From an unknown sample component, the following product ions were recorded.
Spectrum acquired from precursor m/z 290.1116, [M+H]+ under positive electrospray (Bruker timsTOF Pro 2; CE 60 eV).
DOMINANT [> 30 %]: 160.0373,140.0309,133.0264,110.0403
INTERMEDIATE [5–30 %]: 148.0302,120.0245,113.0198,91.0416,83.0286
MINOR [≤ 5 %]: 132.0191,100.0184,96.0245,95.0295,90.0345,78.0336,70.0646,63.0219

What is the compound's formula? C12H14F3N3O2
Common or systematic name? 3-[(1R,2R)-2-(hydroxymethyl)cyclopropyl]-1-{[6-(trifluoromethyl)pyridin-2-yl]methyl}urea
Annotation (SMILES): O=C(NCc1cccc(C(F)(F)F)n1)NC1CC1CO
